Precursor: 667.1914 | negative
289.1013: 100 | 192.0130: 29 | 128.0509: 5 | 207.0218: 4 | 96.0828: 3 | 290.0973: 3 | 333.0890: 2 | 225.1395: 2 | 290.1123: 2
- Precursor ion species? [2M-H]-
- From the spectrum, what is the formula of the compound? C16H18N2O4S
- Major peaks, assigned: 192.0130 C9H6NO2S-, 128.0509 C9H6N-, 96.0828 C6H10N-
- Annotated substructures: carboxylic acid, sulfonamide, benzene ring, pyridine, pyrrolidine
- Identify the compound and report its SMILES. CCC1(C(=O)O)CCN(S(=O)(=O)c2cccc3ncccc23)C1
- MS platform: Bruker timsTOF Pro 2
- Energy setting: 60 eV
- Collision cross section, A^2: 241.4
